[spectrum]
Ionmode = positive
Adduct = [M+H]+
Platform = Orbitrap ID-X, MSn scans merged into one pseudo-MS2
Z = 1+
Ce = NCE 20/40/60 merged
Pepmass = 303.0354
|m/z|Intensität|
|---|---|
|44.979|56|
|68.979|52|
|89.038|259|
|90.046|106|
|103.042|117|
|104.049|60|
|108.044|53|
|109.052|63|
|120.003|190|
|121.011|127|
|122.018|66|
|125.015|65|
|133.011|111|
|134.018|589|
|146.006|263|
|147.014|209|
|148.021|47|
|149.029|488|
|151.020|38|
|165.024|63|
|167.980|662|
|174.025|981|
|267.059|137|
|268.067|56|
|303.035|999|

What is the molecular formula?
C15H11ClN2OS
Report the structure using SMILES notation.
Oc1ccc(Nc2nc(-c3ccc(Cl)cc3)cs2)cc1
Which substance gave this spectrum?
SKI II
